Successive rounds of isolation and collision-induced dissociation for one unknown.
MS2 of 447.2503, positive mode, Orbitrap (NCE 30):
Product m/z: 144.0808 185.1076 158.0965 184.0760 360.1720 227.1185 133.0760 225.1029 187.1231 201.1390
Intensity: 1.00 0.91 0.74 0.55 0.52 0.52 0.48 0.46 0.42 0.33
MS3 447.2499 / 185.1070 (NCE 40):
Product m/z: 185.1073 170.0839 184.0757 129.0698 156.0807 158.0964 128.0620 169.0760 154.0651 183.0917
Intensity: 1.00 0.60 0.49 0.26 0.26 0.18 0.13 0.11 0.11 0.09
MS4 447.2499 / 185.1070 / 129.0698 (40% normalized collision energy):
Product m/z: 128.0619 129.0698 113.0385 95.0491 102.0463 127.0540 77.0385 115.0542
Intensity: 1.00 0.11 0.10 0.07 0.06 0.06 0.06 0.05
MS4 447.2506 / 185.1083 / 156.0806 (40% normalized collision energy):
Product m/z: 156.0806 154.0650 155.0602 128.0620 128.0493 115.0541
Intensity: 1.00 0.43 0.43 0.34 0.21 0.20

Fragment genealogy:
C25H31N6O2+, minus C13H18N4O2 gives C12H13N2+, minus C2H4N2 gives C10H9+
C25H31N6O2+, minus C13H18N4O2 gives C12H13N2+, minus CH3N gives C11H10N+
ADDUCT	[M+H]+
FORMULA	C25H30N6O2
SMILES	Cc1cc(C(=O)NC(C)C)ccc1NC(=O)c1nnn(-c2cccc3c2CCN(C)C3)c1C
